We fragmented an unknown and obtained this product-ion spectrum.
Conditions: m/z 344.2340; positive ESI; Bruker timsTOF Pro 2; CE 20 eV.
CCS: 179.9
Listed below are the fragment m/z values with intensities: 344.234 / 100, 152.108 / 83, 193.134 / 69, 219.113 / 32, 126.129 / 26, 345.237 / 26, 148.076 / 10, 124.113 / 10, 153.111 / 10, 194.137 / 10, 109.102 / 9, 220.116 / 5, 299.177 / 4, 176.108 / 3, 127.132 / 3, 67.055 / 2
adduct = [M+H]+
formula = C20H29N3O2
smiles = CN(C)C(=O)c1cccc(CCNC(=O)N2CCCC2C2CCC2)c1
